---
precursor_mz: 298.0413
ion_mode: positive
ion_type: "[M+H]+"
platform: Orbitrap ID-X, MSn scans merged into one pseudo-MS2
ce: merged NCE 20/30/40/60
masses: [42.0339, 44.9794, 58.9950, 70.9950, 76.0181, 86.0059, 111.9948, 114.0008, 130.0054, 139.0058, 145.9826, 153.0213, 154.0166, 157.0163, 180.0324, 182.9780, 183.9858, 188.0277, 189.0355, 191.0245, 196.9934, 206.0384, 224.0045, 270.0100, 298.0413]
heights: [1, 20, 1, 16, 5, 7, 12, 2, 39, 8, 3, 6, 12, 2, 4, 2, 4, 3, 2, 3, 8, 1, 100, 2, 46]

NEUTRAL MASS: 297.0339
PRECURSOR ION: C12H13ClN3O2S+
FRAGMENTS: 224.0045 C9H7ClN3S+, 111.9948 C5H3ClN+, 86.0059 C3H4NS+, 76.0181 C5H2N+
FORMULA: C12H12ClN3O2S
RDBE: 8
GROUPS: ester; pyridine; thiazole; aryl chloride
SMILES: CCOC(=O)Cc1csc(Nc2ccc(Cl)cn2)n1
